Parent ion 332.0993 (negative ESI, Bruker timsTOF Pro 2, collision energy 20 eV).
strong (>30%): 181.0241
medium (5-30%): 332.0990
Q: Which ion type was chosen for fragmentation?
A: [M-H]-
Q: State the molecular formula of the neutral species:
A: C15H16FN5OS
Q: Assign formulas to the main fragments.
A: 181.0241 C8H6FN2S-
Q: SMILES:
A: Cc1cc2sc(NC(=O)NCCCn3ccnc3)nc2cc1F
Q: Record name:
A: 3-(5-fluoro-6-methyl-1,3-benzothiazol-2-yl)-1-[3-(1H-imidazol-1-yl)propyl]urea
